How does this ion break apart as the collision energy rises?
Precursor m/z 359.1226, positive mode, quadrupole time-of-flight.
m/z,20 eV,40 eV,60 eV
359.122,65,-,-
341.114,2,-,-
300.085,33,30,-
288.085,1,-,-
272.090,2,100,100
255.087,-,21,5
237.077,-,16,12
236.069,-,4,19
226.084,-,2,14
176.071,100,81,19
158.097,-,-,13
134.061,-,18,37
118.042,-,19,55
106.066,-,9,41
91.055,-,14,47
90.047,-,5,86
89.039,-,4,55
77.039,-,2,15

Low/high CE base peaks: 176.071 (C10H10NO2+) / 272.090 (C13H13F3NO2+).
1. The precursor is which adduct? [M+H]+
2. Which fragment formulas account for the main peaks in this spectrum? 300.085 C14H13F3NO3+, 272.090 C13H13F3NO2+, 236.069 C13H9F3N+, 226.084 C12H11F3N+, 176.071 C10H10NO2+, 118.042 C8H6O+, 91.055 C7H7+, 77.039 C6H5+
3. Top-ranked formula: C16H17F3N2O4
4. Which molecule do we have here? (3S,4S)-1-[4-(acetamidomethyl)benzoyl]-4-(trifluoromethyl)pyrrolidine-3-carboxylic acid
5. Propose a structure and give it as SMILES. CC(=O)NCc1ccc(C(=O)N2CC(C(=O)O)C(C(F)(F)F)C2)cc1
